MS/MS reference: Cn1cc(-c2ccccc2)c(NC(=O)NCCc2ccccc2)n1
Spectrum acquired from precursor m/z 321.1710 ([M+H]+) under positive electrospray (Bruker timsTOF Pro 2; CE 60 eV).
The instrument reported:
strong (>30%): 77.0386 79.0542 103.0545 105.0704
medium (5-30%): 117.0576 128.0504 130.0656 141.0451 142.0531 155.0609 157.0738 167.0486
